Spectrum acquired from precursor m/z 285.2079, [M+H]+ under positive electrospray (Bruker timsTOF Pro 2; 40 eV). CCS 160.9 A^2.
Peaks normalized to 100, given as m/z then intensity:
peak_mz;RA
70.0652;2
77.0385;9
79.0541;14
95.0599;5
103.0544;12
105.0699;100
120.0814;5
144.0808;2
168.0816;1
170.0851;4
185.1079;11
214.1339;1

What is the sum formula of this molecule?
C17H24N4
Functional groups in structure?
secondary amine; tertiary amine; benzene ring; pyrrolidine; pyrazole
Please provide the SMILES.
Cc1n[nH]cc1CNCc1cccc(CN2CCCC2)c1
